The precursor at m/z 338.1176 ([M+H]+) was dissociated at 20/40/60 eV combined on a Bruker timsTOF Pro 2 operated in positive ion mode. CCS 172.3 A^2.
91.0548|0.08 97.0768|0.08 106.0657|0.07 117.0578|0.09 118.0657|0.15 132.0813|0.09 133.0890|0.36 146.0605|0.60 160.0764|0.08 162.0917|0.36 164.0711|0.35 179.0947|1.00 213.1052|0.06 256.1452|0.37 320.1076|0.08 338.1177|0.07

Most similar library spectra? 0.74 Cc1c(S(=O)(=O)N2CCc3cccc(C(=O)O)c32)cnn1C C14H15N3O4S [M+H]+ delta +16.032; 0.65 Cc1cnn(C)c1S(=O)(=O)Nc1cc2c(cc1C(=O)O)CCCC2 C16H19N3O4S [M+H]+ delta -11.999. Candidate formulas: C8H16F5N7S (-1.4 ppm), C15H19N3O4S (+2.1 ppm), C13H22ClFN3O2P (-5.6 ppm); 68 CHNOPSFCl formulas within 10 ppm. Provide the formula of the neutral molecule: C15H19N3O4S. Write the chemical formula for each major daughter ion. 179.0947 C10H13NO2+; 164.0711 C9H10NO2+; 162.0917 C10H12NO+; 146.0605 C9H8NO+; 133.0890 C9H11N+; 132.0813 C9H10N+; 118.0657 C8H8N+; 117.0578 C8H7N+. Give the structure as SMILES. O=C(O)c1cccc(C(C)C)c1NS(=O)(=O)c1c(C)cnn1C. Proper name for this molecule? 2-(1,4-dimethyl-1H-pyrazole-5-sulfonamido)-3-(propan-2-yl)benzoic acid.
